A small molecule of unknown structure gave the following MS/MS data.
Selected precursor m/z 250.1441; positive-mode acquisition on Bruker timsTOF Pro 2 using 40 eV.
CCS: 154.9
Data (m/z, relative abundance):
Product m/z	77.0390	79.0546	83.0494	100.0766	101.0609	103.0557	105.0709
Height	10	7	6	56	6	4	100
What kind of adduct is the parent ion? [M+H]+. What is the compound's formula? C14H19NO3. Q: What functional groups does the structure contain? carboxylic acid, amide, benzene ring. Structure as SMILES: Cc1cccc(CC(=O)NC(C)CCC(=O)O)c1. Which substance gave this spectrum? 4-[2-(3-methylphenyl)acetamido]pentanoic acid.
